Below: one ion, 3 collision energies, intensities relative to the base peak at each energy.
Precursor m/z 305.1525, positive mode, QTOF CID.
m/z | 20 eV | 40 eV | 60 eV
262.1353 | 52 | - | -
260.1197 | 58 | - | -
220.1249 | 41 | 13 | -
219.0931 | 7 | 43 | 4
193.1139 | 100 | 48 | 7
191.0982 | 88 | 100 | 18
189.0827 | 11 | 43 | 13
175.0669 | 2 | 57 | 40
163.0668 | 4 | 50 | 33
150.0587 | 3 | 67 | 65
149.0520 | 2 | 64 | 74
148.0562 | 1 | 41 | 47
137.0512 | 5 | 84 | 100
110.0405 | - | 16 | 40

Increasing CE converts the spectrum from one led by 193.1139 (C11H14FN2+) to one led by 137.0512 (C7H6FN2+).
Which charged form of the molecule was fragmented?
[M+H]+
Formula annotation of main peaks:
219.0931 C12H12FN2O+; 193.1139 C11H14FN2+; 191.0982 C11H12FN2+; 189.0827 C11H10FN2+; 175.0669 C10H8FN2+; 163.0668 C9H8FN2+; 150.0587 C8H7FN2+; 149.0520 C8H6FN2+
Which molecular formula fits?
C14H17FN6O
Best-matching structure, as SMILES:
O=C(Cn1cnnn1)Nc1cc(F)ccc1N1CCCCC1
